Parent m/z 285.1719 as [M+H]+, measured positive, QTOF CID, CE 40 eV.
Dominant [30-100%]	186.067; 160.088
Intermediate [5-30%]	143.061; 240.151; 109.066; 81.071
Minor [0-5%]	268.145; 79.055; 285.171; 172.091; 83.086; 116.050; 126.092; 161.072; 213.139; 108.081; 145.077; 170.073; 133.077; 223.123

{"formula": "C16H20N4O", "smiles": "Cc1cccc2ncnc(NC3CCCCC3C(N)=O)c12", "name": "2-[(5-methylquinazolin-4-yl)amino]cyclohexane-1-carboxamide"}
